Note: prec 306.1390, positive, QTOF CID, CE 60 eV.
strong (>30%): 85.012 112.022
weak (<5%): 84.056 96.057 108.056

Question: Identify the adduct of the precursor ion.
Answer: [M+H]+
Question: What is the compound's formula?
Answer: C14H19N5OS
Question: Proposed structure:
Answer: CC(=O)Nc1ccn(C2CCN(Cc3scnc3C)C2)n1
